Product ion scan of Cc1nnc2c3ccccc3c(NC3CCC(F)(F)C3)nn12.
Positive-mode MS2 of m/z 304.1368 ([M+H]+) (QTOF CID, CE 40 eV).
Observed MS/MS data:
80.0498   0.06 <C5H6N+>; 85.0452   0.19 <C5H6F+>; 100.0562   0.05 <C5H7FN+>; 103.0421   0.09; 104.0498   0.10
129.0451   0.10; 130.0531   0.22; 131.0609   0.42; 156.0686   0.12; 159.0670   0.05
170.0720   0.05; 171.0796   0.18; 185.0826   0.19 <C10H9N4+>; 195.0920   0.05; 198.0876   0.08
199.0874   0.06 <C10H9N5+>; 200.0938   1.00 <C10H10N5+>; 264.1247   0.10 <C15H14N5+>; 284.1313   0.82 <C15H15FN5+>; 304.1375   0.69 <C15H16F2N5+>
CCS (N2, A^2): 168.7
